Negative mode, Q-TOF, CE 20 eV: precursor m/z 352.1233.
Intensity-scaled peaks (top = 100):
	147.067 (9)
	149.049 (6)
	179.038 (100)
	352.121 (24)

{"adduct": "[M-H]-", "neutral_mass": "353.1310", "formula": "C18H19N5OS", "name": "2-({1-methyl-1H-pyrazolo[3,4-d]pyrimidin-4-yl}sulfanyl)-N-(1,2,3,4-tetrahydronaphthalen-1-yl)acetamide", "smiles": "Cn1ncc2c(SCC(=O)NC3CCCc4ccccc43)ncnc21"}
